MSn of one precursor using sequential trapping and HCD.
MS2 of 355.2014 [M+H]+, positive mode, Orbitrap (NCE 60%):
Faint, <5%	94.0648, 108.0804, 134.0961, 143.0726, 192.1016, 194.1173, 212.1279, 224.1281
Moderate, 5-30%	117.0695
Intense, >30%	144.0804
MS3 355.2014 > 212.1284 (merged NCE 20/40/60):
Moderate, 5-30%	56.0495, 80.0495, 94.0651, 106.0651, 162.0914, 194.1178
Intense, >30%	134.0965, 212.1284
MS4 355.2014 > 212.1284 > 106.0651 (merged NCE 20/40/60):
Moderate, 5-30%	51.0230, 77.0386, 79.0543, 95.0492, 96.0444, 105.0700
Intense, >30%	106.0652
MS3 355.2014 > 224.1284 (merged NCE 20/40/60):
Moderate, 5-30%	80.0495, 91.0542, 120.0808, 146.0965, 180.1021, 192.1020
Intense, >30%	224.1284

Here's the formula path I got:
C21H27N2O3+ -(C10H9N)-> C11H18NO3+ -(C4H10O3)-> C7H8N+
C21H27N2O3+ -(C9H9N)-> C12H18NO3+
FORMULA: C21H26N2O3
CLASS: Alkaloids and derivatives > Yohimbine alkaloids
SMILES: COC(=O)C1C(O)CCC2CN3CCc4c([nH]c5ccccc45)C3CC21
MAIN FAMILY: Apocynaceae
